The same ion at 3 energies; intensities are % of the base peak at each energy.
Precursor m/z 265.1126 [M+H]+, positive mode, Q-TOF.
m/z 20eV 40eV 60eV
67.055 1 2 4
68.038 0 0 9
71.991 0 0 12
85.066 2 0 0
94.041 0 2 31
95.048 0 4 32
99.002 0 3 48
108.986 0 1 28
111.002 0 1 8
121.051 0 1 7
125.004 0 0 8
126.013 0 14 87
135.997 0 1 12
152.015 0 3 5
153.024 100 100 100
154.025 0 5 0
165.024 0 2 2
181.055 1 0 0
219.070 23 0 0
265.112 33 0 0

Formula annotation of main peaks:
219.070 C10H11N4S+, 153.024 C5H5N4S+, 135.997 C5H2N3S+, 95.048 C6H7O+
Chemical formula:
C12H16N4OS
Report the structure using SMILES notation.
CCOC1CC(CSc2nc3ncncc3[nH]2)C1
